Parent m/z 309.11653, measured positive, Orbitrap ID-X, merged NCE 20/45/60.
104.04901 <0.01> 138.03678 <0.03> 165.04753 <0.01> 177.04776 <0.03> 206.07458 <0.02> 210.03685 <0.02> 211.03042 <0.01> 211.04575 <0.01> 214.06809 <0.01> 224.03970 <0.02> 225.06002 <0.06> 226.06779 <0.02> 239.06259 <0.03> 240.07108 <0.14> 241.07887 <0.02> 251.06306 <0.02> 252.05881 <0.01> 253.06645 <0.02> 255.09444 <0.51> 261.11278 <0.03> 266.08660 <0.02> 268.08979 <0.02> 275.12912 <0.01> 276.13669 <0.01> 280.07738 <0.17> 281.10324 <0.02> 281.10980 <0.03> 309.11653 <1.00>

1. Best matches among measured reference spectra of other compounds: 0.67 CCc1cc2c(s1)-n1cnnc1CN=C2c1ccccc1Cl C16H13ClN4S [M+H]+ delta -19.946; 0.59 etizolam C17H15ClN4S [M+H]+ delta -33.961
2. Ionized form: [M+H]+
3. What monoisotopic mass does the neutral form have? 308.1096
4. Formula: C17H16N4S
5. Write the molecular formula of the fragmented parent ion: C17H17N4S+
6. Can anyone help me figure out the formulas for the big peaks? 280.07738 C15H12N4S+, 225.06002 C14H11NS+, 177.04776 C9H9N2S+, 138.03678 C7H8NS+
7. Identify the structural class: Organoheterocyclic compounds > Thienodiazepines
8. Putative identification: Deschloroetizolam
9. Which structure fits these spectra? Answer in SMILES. CCc1cc2c(s1)-n1c(C)nnc1CN=C2c1ccccc1
